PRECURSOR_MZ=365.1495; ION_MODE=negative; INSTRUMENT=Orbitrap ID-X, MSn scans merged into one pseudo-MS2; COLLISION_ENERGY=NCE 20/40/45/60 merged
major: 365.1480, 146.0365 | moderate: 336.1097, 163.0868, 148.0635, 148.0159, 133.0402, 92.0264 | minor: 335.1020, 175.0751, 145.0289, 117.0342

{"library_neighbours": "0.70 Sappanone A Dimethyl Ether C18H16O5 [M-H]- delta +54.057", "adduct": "[M-H]-", "formula": "C21H22N2O4", "fragments": "336.1097 C19H16N2O4-; 175.0751 C11H11O2-; 163.0868 C9H11N2O-; 148.0635 C8H8N2O-; 146.0365 C9H6O2-; 145.0289 C9H5O2-; 117.0342 C8H5O-", "class": "Benzenoids > Benzene and substituted derivatives > Anilides", "name": "5-ETHOXY-2-METHYL-N-[4-(N-METHYLACETAMIDO)PHENYL]-1-BENZOFURAN-3-CARBOXAMIDE", "smiles": "CCOc1ccc2oc(C)c(C(=O)Nc3ccc(N(C)C(C)=O)cc3)c2c1"}
